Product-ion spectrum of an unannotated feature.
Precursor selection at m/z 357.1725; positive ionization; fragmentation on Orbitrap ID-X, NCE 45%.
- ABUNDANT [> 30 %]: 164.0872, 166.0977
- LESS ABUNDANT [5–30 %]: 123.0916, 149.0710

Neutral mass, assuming [M+H]+: 357.1725 - 1.0073 = 356.1652 Da.
Accurate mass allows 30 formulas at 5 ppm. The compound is C19H21FN4O2 (+1.0 ppm, 11 rings plus double bonds).
Fragment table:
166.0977 C8H12N3O+, loss of C11H10FNO
164.0872 C10H11FN+, loss of C9H11N3O2
149.0710 C8H9N2O+, loss of C11H13FN2O
123.0916 C7H11N2+, loss of C12H11FN2O2
Hence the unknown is O=C(NC1CCCN(c2ccccc2F)C1=O)c1cnc2n1CCCC2, corresponding to C19H21FN4O2.
